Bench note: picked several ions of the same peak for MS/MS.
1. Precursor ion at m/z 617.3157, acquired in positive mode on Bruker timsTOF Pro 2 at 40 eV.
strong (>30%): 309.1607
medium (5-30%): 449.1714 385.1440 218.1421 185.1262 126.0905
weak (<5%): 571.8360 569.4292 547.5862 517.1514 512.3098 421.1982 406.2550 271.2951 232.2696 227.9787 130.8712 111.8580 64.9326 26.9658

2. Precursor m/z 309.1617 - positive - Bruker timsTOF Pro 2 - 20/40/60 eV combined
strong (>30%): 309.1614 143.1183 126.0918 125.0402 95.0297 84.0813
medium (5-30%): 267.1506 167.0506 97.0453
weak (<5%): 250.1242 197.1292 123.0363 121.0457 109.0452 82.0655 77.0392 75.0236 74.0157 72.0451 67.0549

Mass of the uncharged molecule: 308.1542 from 617.3157 as [2M+H]+; 308.1544 from 309.1617 as [M+H]+.
Formula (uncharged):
C16H21FN2O3
For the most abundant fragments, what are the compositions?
from the [M+H]+ precursor, 143.1183 C7H15N2O+; 126.0918 C7H12NO+; 125.0402 C7H6FO+; 95.0297 C6H4F+; 84.0813 C5H10N+
Molecular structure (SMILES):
CC(=O)N1CCC(NC(=O)CCOc2ccc(F)cc2)CC1
